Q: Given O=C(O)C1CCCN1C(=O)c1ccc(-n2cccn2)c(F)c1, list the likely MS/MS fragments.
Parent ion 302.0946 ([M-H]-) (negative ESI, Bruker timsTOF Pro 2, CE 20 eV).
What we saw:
[96.045:53] = C5H6NO-
[141.046:36] = C9H5N2-
[161.052:1000] = C9H6FN2-
[202.078:33] = C11H9FN3-
[210.067:25] = C12H8N3O-
[230.073:248] = C12H9FN3O-
[230.110:27] = C13H13FN3-
[238.098:761] = C14H12N3O-
[256.089:43] = C14H11FN3O-
[258.104:353] = C14H13FN3O-
[302.094:593] = C15H13FN3O3-
